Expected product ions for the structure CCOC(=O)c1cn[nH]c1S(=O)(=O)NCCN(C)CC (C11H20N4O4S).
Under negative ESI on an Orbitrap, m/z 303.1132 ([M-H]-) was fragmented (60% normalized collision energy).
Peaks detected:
63.9620 | 57 [O2S-]; 64.0062 | 128 [C3N2-]; 64.9698 | 50 [HO2S-]; 65.0140 | 1000 [C3HN2-]; 65.9980 | 433; 67.0297 | 181 [C3H3N2-]; 92.0011 | 21 [C4N2O-]; 93.0089 | 279 [C4HN2O-]; 107.0121 | 28; 109.0039 | 183 [C4HN2O2-]; 111.0195 | 36 [C4H3N2O2-]; 112.0400 | 106; 113.9889 | 24 [C3H2N2OS-]; 120.0199 | 201; 129.9837 | 49 [C3H2N2O2S-]; 130.9916 | 24 [C3H3N2O2S-]; 137.0351 | 593 [C6H5N2O2-]; 139.0508 | 36 [C6H7N2O2-]
